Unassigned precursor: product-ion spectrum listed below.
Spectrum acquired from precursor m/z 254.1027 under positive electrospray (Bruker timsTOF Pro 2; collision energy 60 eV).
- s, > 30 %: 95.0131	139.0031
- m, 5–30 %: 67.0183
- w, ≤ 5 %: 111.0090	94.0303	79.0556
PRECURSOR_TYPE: [M+H]+. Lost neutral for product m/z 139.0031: C6H13NO. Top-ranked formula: C12H15NO5. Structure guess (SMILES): CC1CN(C(=O)c2ccc(C(=O)O)o2)C(C)CO1.
